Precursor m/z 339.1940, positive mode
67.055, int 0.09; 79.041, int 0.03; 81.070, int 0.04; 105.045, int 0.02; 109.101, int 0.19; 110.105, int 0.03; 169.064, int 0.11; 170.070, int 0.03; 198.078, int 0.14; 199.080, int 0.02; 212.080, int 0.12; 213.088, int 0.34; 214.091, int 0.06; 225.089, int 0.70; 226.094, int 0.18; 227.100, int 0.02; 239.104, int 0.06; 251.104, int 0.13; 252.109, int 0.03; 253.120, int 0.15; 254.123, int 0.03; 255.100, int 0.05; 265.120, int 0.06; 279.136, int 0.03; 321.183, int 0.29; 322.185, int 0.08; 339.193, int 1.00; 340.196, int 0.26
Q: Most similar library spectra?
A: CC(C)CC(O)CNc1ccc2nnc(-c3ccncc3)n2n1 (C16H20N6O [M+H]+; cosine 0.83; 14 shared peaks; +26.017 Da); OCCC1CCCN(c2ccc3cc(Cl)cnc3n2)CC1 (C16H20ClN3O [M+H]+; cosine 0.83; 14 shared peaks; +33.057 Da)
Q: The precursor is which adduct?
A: [M+H]+
Q: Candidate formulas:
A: C17H27ClN4O (-1.8 ppm), C16H31ClO5 (+2.1 ppm), C18H22N6O (+3.6 ppm), C15H26N6OS (-6.4 ppm); 34 CHNOPSFCl formulas within 10 ppm
Q: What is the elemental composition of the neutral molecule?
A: C18H22N6O
Q: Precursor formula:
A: C18H23N6O+
Q: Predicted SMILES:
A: CC1(C)CCCC(CNc2ccc3nnc(-c4ccncc4)n3n2)O1
Q: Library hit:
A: N-[(6,6-dimethyloxan-2-yl)methyl]-3-(pyridin-4-yl)-[1,2,4]triazolo[4,3-b]pyridazin-6-amine
Q: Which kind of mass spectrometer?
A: Bruker timsTOF Pro 2
Q: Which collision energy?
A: 40 eV
Q: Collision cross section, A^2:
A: 191.7
